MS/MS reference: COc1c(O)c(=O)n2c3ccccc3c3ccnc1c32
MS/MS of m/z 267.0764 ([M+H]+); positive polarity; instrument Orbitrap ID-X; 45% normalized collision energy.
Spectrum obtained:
>30% at m/z 168.068; 252.053.
5-30% at m/z 183.055; 267.077.
